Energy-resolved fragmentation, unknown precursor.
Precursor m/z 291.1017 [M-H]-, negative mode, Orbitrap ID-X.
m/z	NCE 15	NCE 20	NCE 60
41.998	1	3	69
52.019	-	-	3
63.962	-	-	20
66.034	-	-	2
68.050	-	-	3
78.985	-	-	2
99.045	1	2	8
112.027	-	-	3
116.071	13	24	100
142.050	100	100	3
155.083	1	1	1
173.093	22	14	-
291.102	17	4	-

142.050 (C6H8NO3-) is most intense at low collision energy but is overtaken by 116.071 (C5H10NO2-) at high collision energy.
Question: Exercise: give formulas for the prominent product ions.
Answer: 173.093 C7H13N2O3-; 142.050 C6H8NO3-; 116.071 C5H10NO2-; 63.962 O2S-; 41.998 CNO-
Question: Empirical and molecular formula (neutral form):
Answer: C11H20N2O5S
Question: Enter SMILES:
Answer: CC(C)C(NC(=O)N(C)C1CCS(=O)(=O)C1)C(=O)O
